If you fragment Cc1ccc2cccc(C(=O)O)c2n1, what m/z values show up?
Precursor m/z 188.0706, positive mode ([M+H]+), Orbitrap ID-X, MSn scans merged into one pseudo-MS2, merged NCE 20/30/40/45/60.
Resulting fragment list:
<pre>
188.0704	0.13
170.0600	1.00
160.0756	0.14
142.0651	0.39
141.0572	0.04
140.0494	0.04
132.0807	0.07
117.0573	0.14
116.0494	0.07
115.0542	0.82
90.0463	0.06
89.0385	0.21
65.0385	0.14
63.0229	0.16
</pre>
